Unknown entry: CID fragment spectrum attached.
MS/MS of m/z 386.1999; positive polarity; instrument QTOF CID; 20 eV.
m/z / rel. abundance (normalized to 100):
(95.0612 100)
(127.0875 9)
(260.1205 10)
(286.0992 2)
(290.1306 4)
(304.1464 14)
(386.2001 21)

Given [M+H]+, one obtains M = 386.1999 - 1.0073 = 385.1926 Da.
Of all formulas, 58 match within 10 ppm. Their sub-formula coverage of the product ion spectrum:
C17H25F2N5O3 +0.2 ppm, 100%
C22H28ClN3O +1.4 ppm, 100%
C20H24FN5O2 +3.2 ppm, 100%
C23H23N5O +6.1 ppm, 100%
Tie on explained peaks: C20H24FN5O2 vs C23H23N5O. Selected C20H24FN5O2 at +3.2 ppm, RDBE 11.
Top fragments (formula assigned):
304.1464 C16H19FN3O2+, loss of C4H6N2
290.1306 C15H17FN3O2+, loss of C5H8N2
260.1205 C14H15FN3O+, loss of C6H10N2O
127.0875 C6H11N2O+, loss of C14H14FN3O
Our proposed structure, COc1ccc(F)c2[nH]c(C(=O)N3CCCN(Cc4cnn(C)c4)CC3)cc12, matches the formula C20H24FN5O2.
